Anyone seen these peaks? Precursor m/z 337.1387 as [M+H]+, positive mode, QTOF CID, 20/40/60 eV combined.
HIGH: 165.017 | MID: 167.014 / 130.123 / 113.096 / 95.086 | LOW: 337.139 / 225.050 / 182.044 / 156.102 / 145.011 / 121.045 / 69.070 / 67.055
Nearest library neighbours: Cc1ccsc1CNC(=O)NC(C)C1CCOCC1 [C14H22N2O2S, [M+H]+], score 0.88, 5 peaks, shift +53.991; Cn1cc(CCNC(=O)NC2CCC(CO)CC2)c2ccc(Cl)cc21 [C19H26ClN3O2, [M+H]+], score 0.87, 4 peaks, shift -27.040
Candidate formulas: C17H21FN2O2S (+1.9 ppm), C12H16F4N6O (-2.2 ppm), C11H23F3N2O4S (-4.9 ppm), C14H23Cl2FN4 (+9.1 ppm); 65 CHNOPSFCl formulas within 10 ppm
Neutral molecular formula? C17H21FN2O2S
Neutral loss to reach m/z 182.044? C8H13NO2
Suggested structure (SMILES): CC(NC(=O)NCc1cc2cc(F)ccc2s1)C1CCOCC1
